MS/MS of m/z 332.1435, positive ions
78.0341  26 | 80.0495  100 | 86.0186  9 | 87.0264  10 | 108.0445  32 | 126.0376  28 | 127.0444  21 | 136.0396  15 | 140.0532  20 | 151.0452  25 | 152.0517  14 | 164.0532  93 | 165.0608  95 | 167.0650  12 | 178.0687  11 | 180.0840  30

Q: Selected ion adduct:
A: [M+H]+
Q: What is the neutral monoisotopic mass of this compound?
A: 331.1354
Q: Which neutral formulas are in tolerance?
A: C17H21N3O2S (+2.3 ppm), C22H18FNO (-3.1 ppm), C9H26ClN7S2 (-5.3 ppm), C8H20F2N7O3P (+8.7 ppm); 55 CHNOPSFCl formulas within 10 ppm
Q: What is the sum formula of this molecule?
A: C17H21N3O2S
Q: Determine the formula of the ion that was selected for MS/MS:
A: C17H22N3O2S+
Q: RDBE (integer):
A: 9
Q: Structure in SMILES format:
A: Cc1nc(C2CCCN(C(=O)c3ccn(C)c(=O)c3)C2)sc1C
Q: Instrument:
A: Bruker timsTOF Pro 2
Q: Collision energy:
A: 60 eV
Q: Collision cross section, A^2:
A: 178.7
